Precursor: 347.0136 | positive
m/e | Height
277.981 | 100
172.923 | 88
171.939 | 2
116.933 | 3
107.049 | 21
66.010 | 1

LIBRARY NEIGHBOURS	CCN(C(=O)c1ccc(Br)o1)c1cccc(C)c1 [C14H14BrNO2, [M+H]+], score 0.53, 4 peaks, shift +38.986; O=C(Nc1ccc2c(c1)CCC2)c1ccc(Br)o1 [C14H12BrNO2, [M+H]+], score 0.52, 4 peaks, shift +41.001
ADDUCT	[M+H]+
NEUTRAL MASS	346.0065
FORMULA	C14H11BrN4O2
GROUPS	amide, benzene ring, furan, aryl bromide
SMILES	O=C(Nc1ccc(Cn2cncn2)cc1)c1ccc(Br)o1
INSTRUMENT	Orbitrap ID-X
COLLISION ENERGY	NCE 15/20/60 merged
